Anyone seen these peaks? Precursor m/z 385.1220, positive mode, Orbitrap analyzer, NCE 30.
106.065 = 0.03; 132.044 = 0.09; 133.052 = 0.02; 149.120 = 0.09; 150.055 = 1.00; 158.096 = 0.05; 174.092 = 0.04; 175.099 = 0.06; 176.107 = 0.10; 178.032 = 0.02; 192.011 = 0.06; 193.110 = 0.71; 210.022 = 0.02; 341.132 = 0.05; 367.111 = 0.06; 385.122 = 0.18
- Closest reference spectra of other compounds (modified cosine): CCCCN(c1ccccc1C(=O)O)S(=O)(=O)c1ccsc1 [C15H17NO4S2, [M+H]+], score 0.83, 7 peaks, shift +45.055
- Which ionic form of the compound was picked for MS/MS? [M+H]+
- Proposed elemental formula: C20H20N2O4S
- Translate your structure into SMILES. CCCCN(c1ccccc1C(=O)O)S(=O)(=O)c1cccc2cccnc12
- State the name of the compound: 2-[butyl(quinolin-8-ylsulfonyl)amino]benzoic acid
